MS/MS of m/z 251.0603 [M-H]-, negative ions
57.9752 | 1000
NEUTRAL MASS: 252.0681
FORMULA: C10H12N4O2S
PRECURSOR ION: C10H11N4O2S-
SMILES: O=c1[nH]c(=S)n(CC2CCCO2)c2nc[nH]c12
INSTRUMENT: Orbitrap ID-X
COLLISION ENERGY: NCE 60
